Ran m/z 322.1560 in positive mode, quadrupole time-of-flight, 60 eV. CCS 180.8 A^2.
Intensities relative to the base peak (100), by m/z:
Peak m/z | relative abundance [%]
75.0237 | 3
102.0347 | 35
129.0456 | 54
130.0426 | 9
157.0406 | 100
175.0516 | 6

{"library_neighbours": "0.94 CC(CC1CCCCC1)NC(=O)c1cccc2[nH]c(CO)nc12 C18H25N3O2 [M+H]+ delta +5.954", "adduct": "[M+H]+", "neutral_mass": "321.1477", "formula": "C19H19N3O2", "smiles": "O=C(c1cccc2[nH]c(CO)nc12)N1CCC(c2ccccc2)C1"}
